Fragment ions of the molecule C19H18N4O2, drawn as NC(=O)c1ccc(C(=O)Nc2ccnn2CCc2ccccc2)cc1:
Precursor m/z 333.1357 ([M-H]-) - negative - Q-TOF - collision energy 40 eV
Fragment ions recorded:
m/z (Th)   intensity  ion
================================
108.020    100        C4H2N3O-
120.046    18         C7H6NO-
186.067    11         C10H8N3O-
229.074    37         C11H9N4O2-
